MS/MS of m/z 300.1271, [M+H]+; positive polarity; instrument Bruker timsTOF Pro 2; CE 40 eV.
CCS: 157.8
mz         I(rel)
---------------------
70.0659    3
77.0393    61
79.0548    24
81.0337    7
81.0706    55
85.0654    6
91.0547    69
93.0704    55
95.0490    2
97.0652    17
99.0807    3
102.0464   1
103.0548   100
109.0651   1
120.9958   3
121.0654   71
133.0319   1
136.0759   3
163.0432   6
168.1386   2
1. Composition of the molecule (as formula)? C14H21NO4S
2. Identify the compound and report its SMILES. O=S(=O)(CC1CCCCO1)N1CCCC1c1ccco1
3. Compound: 2-(furan-2-yl)-1-[(oxan-2-yl)methanesulfonyl]pyrrolidine
